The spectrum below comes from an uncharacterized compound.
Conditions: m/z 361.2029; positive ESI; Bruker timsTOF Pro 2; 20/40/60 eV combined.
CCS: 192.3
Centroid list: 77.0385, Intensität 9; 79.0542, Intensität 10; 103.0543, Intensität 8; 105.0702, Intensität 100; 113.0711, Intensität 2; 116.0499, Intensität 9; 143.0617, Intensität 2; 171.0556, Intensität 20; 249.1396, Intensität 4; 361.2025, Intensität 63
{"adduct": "[M+H]+", "formula": "C22H24N4O", "smiles": "Cc1ccccc1CN1CCN(C(=O)c2cncn2-c2ccccc2)CC1", "name": "1-[(2-methylphenyl)methyl]-4-(1-phenyl-1H-imidazole-5-carbonyl)piperazine"}
